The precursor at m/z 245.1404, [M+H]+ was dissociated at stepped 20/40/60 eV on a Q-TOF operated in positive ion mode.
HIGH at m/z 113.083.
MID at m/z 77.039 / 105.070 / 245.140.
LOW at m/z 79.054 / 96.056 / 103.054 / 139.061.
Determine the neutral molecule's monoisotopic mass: 244.1324
Which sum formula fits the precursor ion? C13H17N4O+
Note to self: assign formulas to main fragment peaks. 113.083 C4H9N4+, 105.070 C8H9+, 103.054 C8H7+, 79.054 C6H7+, 77.039 C6H5+
Assignment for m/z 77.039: C6H5+
What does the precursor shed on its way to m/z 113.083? C9H8O
Indicative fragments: 77.039 = phenyl
Candidate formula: C13H16N4O
Rings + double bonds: 8
Which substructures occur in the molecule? amide, benzene ring
Compound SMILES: C(C(=O)Nc1nnc(C)n1C)c1ccccc1C
